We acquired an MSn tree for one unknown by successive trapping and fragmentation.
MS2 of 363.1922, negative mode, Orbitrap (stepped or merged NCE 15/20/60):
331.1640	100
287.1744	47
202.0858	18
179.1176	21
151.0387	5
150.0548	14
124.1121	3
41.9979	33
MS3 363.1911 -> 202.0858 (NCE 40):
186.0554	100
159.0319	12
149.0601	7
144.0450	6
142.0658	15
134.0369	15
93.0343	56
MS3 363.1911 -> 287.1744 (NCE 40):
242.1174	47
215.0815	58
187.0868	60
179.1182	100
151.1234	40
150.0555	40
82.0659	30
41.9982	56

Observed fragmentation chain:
C19H27N2O5- -(C7H15NO3)-> C12H12NO2-
Adduct	[M-H]-
Formula	C19H28N2O5
Smiles	COC(=O)C(CC(C)C)NC(=O)CCCNC(=O)c1ccc(OC)cc1
Name	methyl N-(4-(((4-methoxyphenyl)carbonyl)amino)butanoyl)leucinate
